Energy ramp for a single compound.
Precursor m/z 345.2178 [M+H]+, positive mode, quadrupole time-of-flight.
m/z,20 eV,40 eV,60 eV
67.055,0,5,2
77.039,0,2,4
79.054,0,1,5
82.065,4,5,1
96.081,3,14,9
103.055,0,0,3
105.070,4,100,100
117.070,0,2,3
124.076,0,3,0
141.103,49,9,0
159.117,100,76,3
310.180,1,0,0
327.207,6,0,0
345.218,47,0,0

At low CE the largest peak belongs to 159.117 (C12H15+); by high CE, 105.070 (C8H9+) is largest.
1. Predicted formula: C20H28N2O3
2. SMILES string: Cc1ccccc1C1(C(=O)N2CCCC(O)(CC(N)=O)C2)CCCC1
